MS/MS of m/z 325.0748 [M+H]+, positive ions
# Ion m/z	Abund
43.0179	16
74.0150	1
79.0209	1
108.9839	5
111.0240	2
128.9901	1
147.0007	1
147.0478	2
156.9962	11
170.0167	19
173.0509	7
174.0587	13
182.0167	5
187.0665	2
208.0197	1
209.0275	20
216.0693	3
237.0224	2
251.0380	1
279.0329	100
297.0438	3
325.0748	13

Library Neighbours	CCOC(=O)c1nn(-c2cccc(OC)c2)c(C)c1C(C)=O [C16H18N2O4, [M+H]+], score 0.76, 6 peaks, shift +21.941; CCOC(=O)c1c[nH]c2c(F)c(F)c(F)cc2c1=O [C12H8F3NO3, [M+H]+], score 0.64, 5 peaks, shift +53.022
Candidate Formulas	C14H14FN2O4P (0.0 ppm), C15H14ClFN2O3 (-0.5 ppm), C24H8N2 (-3.8 ppm), C9H14F5N2O3P (+4.0 ppm); 43 CHNOPSFCl formulas within 5 ppm
Formula	C15H14ClFN2O3
Precursor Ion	C15H15ClFN2O3+
Fragments	279.0329 C13H9ClFN2O2+; 209.0275 C10H7ClFN2+; 174.0587 C10H7FN2+; 173.0509 C10H6FN2+; 43.0179 C2H3O+
Smiles	CCOC(=O)c1nn(-c2ccc(F)cc2Cl)c(C)c1C(C)=O
Instrument	Orbitrap ID-X, MSn scans merged into one pseudo-MS2
Collision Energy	NCE 15/20/40/60 merged
